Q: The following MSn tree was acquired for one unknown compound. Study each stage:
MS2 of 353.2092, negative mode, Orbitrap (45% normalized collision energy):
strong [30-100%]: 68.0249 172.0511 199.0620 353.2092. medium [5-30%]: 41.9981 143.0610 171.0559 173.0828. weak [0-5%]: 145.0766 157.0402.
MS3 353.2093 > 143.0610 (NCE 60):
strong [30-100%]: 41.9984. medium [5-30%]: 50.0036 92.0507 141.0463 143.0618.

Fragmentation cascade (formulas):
C19H25N6O- -(C10H18N4O)-> C9H7N2-
- which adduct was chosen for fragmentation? [M-H]-
- Molecular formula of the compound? C19H26N6O
- Which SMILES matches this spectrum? O=C(Nc1cccc(Cn2cncn2)c1)N1CCCC(N2CCCC2)C1
